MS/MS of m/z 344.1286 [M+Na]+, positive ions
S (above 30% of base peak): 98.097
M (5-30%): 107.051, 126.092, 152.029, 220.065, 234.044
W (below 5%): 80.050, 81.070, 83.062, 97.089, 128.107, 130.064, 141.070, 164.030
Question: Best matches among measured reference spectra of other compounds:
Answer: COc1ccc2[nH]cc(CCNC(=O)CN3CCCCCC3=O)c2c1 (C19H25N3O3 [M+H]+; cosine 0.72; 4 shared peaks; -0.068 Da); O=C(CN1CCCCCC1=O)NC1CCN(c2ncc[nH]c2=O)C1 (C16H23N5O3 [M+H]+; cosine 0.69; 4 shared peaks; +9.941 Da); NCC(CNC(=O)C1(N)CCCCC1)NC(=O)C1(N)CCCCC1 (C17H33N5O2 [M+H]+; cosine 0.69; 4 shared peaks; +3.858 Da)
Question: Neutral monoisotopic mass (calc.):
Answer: 321.1399
Question: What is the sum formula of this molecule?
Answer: C17H23NO3S
Question: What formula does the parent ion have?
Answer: C17H23NNaO3S+
Question: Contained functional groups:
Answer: amide, sulfone, benzene ring
Question: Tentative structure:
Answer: C1CCC1N(C(=O)c1ccc(C)c(S(C)(=O)=O)c1)C1CCC1
Question: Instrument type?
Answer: Bruker timsTOF Pro 2
Question: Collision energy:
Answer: 40 eV
Question: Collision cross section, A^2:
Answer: 186.8
